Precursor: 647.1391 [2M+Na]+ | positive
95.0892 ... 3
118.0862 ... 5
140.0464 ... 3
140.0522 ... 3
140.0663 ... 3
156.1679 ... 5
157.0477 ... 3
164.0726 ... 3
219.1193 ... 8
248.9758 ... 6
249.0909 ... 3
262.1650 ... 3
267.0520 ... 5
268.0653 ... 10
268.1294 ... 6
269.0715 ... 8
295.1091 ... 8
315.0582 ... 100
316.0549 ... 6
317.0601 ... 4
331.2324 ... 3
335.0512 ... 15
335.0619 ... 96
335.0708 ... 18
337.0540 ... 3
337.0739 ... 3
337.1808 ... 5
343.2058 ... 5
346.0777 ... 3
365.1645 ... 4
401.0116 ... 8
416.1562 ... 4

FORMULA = C14H14F2N2O2S
RDBE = 8
GROUPS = amide; benzene ring; thiazole
SMILES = Cc1nc(C(=O)N(C)Cc2ccc(OC(F)F)cc2)cs1
INSTRUMENT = Bruker timsTOF Pro 2
COLLISION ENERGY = 60 eV
CCS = 248.1
